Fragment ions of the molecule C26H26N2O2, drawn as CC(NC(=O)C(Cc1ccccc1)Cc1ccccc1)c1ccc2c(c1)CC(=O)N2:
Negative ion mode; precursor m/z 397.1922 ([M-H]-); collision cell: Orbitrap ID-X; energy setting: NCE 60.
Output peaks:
tall (> 30 %) at m/z 158.0607 [C10H8NO-].
medium (5–30 %) at m/z 157.0528 [C10H7NO-] 146.0606 [C9H8NO-] 91.0549 [C7H7-] 41.9981 [CNO-].
